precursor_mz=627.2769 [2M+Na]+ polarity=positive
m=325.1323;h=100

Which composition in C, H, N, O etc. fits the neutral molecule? C17H19FN2O2. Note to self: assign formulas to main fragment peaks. 325.1323 C17H19FN2NaO2+. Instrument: Bruker timsTOF Pro 2. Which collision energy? 20 eV. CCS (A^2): 246.6.
